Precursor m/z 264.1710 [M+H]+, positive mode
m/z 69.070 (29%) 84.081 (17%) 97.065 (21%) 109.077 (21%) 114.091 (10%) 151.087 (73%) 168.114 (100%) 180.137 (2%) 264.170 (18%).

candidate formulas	C14H21N3O2 (+1.3 ppm), C9H22ClN7 (+4.6 ppm), C7H18FN9O (+7.2 ppm); 7 CHNOPSFCl formulas within 10 ppm
formula	C14H21N3O2
fragments	168.114 C8H14N3O+, 151.087 C8H11N2O+, 69.070 C5H9+
rdbe	6
smiles	Cc1nc(C2(NC(=O)C3CCCC3)CCCC2)no1
instrument	Bruker timsTOF Pro 2
collision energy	20 eV
ccs	161.2
